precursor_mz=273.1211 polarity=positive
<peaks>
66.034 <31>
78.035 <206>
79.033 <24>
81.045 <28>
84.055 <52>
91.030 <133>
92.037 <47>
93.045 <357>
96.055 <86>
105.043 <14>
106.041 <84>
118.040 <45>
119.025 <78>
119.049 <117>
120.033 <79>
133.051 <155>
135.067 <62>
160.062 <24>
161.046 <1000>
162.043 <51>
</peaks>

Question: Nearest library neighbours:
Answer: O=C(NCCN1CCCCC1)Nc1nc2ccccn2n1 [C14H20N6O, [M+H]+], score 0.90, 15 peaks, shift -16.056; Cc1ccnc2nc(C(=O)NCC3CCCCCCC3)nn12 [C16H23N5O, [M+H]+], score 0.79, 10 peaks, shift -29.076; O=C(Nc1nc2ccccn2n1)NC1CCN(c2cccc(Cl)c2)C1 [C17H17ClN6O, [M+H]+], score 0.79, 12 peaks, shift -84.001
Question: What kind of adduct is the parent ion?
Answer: [M+H]+
Question: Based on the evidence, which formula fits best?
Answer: C11H12N8O
Question: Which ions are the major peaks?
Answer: 161.046 C7H5N4O+; 135.067 C6H7N4+; 133.051 C6H5N4+; 118.040 C6H4N3+; 96.055 C4H6N3+; 84.055 C3H6N3+
Question: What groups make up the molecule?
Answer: urea; pyridine
Question: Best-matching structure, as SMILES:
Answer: Cc1n[nH]c(CNC(=O)Nc2nc3ccccn3n2)n1
Question: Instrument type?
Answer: Bruker timsTOF Pro 2
Question: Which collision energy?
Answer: 60 eV
Question: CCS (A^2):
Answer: 163.5
